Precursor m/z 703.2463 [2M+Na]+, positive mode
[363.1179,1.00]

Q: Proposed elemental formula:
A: C16H16N6O3
Q: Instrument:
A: Bruker timsTOF Pro 2
Q: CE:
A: stepped 20/40/60 eV
Q: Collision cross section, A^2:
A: 241.4
